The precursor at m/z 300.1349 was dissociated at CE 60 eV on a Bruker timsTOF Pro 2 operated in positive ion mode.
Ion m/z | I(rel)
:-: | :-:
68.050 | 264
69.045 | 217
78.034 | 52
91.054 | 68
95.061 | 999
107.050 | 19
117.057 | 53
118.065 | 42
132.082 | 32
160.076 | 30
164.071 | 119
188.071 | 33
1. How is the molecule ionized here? [M+H]+
2. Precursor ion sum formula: C16H18N3O3+
3. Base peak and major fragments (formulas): 164.071 C9H10NO2+, 118.065 C8H8N+, 117.057 C8H7N+, 95.061 C5H7N2+, 91.054 C7H7+, 78.034 C5H4N+, 69.045 C3H5N2+, 68.050 C4H6N+
4. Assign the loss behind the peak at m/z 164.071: C7H8N2O
5. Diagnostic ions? 91.054 = benzyl/tropylium
6. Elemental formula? C16H17N3O3
7. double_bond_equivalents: 10
8. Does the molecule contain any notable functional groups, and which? ester, lactam, benzene ring, pyrazole
9. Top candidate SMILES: CN1C(=O)CCc2cc(C(=O)OCCc3cn[nH]c3)ccc21
